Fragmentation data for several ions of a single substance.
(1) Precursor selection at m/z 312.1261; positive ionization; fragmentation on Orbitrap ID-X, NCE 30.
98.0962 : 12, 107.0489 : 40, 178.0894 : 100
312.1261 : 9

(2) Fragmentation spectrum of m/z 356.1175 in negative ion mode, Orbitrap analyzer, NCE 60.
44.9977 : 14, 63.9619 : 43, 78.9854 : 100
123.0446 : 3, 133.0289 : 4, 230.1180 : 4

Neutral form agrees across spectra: 311.1188 from 312.1261 as [M+H]+; 311.1193 from 356.1175 as [M+HCOO]-.
FORMULA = C15H21NO4S
FRAGMENTS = from the [M+H]+ precursor, 178.0894 C7H16NO2S+, 107.0489 C7H7O+, 98.0962 C6H12N+
SMILES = CS(=O)(=O)C1CCCN(C(=O)Cc2ccc(O)cc2)CC1
